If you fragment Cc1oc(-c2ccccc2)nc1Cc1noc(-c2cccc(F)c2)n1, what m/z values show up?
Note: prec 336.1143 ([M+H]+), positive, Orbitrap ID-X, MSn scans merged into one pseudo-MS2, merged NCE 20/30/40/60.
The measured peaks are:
peak_list = {
    43.0178: 20,
    75.0228: 86,
    104.0493: 53,
    113.0395: 41,
    123.0238: 88,
    123.0350: 50,
    172.0756: 46,
    336.1134: 100
}
